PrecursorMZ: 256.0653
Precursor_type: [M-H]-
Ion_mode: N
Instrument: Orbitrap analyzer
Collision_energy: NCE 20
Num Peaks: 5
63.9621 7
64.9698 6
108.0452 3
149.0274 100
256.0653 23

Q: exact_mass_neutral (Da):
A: 257.0722
Q: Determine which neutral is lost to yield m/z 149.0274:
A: C6H5NO
Q: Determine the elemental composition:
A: C11H15NO4S
Q: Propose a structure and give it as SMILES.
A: O=S(=O)(CC1CCCO1)Nc1ccccc1O
